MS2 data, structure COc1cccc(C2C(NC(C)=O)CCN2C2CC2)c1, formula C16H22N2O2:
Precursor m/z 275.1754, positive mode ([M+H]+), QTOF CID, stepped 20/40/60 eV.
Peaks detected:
275.1760 / 100, 218.1181 / 24, 216.1388 / 85, 176.1074 / 44, 164.1075 / 35, 159.0803 / 32, 146.0626 / 8, 144.0575 / 31, 129.0700 / 10, 128.0621 / 11, 127.0549 / 13, 121.0654 / 11, 116.0621 / 10, 115.0548 / 13, 91.0550 / 15, 70.0659 / 18
CCS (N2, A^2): 165.5
